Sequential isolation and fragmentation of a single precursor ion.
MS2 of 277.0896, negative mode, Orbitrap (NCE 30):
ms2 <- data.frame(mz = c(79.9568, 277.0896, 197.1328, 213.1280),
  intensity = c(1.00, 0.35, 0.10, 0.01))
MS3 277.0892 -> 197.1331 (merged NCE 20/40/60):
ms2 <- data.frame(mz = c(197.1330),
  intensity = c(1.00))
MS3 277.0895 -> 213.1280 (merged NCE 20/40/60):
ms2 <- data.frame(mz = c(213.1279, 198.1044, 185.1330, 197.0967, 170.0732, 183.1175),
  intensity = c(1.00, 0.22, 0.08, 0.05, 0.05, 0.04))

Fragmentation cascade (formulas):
C15H17O3S- -(O3S)-> C15H17-
Precursor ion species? [M-H]-
Which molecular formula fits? C15H18O3S
Proper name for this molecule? Gualenic acid
Candidate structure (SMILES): Cc1cc(S(=O)(=O)O)c2c(C)ccc(C(C)C)cc1-2
